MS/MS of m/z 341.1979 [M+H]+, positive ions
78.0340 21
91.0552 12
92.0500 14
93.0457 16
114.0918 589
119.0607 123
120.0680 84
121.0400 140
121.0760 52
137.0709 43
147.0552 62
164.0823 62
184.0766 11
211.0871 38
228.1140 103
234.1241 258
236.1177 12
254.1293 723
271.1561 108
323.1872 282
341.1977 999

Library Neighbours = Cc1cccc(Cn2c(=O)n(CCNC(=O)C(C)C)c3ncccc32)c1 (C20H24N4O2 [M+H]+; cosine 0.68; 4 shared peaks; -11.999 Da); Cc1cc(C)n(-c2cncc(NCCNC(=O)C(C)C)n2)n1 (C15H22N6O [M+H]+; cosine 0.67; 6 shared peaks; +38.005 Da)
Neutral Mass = 340.1899
Formula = C19H24N4O2
Rdbe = 10
Groups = amide, benzene ring, pyridine
Smiles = Cc1ccc(NC(=O)c2ccc(NCCNC(=O)C(C)C)nc2)cc1
Instrument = Bruker timsTOF Pro 2
Collision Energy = 20/40/60 eV combined
Ccs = 193.9
